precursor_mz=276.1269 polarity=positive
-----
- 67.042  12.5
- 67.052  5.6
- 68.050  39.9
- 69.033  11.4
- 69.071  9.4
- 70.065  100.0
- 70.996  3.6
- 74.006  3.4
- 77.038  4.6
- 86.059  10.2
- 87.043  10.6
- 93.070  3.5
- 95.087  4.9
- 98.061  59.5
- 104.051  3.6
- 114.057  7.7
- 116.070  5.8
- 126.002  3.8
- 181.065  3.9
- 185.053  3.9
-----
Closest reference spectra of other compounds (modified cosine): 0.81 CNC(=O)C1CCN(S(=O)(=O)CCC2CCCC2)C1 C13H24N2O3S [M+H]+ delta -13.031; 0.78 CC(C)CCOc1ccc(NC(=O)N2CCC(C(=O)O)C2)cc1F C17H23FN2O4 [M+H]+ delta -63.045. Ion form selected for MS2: [M+H]+. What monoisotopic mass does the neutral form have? 275.1191. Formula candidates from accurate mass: C12H21NO4S (+1.8 ppm), C15H18ClN3 (+2.5 ppm), C13H22FNS2 (+6.7 ppm), C8H14F5N5 (+9.8 ppm); 18 CHNOPSFCl formulas within 10 ppm. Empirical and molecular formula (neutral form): C12H21NO4S. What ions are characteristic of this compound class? 70.065 = pyrrolinium (proline/pyrrolidine immonium). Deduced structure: O=C(O)C1CCN(S(=O)(=O)CC2CCCCC2)C1. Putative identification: 1-cyclohexylmethanesulfonylpyrrolidine-3-carboxylic acid. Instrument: Bruker timsTOF Pro 2. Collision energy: 60 eV. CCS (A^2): 161.5.
